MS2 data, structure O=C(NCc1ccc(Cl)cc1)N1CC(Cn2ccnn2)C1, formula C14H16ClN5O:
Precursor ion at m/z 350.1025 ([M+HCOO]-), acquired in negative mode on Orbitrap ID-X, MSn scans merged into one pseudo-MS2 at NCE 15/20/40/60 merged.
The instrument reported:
30-100%:
44.9977
5-30%:
68.0253, 109.0771, 166.0063, 304.0969
0-5%:
138.0116
